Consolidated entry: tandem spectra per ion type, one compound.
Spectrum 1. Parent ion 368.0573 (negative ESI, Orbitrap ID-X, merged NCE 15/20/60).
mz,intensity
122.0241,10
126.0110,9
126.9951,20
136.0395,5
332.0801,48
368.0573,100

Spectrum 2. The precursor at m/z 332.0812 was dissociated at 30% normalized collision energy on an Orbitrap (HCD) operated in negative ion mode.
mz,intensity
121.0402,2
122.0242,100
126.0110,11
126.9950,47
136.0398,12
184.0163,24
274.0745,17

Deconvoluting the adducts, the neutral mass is 333.0879 from 368.0573 as [M+Cl]-; 333.0885 from 332.0812 as [M-H]-.
{"formula": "C16H16ClN3O3", "fragments": "from the [M+Cl]- precursor, 332.0801 C16H15ClN3O3-; 126.9951 C6H4ClO-", "smiles": "O=C(COc1ccccc1Cl)NCCNC(=O)c1cccnc1", "name": "N-{2-[2-(2-Chloro-phenoxy)-acetylamino]-ethyl}-nicotinamide"}
